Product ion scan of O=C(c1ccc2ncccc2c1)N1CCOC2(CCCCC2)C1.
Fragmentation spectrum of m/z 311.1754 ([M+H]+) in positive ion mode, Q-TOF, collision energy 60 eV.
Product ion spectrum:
mz: 77.039 102.047 103.055 128.050 129.058 130.065 142.065 143.074 156.080 158.060 185.072 311.175
intensity: 8 5 14 11 92 100 3 6 2 28 16 2
Ion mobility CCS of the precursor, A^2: 183.4
